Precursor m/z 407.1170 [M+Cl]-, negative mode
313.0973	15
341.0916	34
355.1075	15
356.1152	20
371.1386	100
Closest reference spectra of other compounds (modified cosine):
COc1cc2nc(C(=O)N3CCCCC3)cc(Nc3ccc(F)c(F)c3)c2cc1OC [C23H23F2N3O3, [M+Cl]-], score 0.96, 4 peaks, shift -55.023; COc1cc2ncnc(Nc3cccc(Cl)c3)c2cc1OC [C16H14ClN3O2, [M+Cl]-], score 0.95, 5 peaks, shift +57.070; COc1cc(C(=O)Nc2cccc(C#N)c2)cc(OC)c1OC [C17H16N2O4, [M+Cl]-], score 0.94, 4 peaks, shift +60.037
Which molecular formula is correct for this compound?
C23H20N2O3
In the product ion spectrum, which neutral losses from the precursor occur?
ClH (hydrogen chloride) to 371.1386
Assign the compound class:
Benzene and substituted derivatives / Diphenylethers
Output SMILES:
COc1cc2nccc(Nc3cccc(Oc4ccccc4)c3)c2cc1OC
Which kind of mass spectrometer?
Orbitrap ID-X, MSn scans merged into one pseudo-MS2
Energy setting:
stepped or merged NCE 15/20/40/60
